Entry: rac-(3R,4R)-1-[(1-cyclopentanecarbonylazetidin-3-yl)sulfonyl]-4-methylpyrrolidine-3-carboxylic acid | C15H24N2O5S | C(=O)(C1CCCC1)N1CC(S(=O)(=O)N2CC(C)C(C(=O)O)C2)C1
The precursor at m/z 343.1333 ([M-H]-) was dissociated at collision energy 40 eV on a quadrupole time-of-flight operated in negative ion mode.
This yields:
mass/charge Intensity
148.044 100
112.077 50
167.119 43
299.143 35
64.971 34
152.108 27
216.070 24
63.964 16
CCS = 183.4
